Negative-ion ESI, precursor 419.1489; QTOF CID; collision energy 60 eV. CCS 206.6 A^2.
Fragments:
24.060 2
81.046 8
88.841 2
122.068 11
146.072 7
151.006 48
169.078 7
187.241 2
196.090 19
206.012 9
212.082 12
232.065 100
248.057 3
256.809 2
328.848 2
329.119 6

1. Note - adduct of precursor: [M+HCOO]-
2. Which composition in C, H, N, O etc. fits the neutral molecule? C19H23ClN4O2
3. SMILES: Cc1cc(C)nc(Nc2ccc(Cl)c(C(=O)NCCC3CC(O)C3)c2)n1
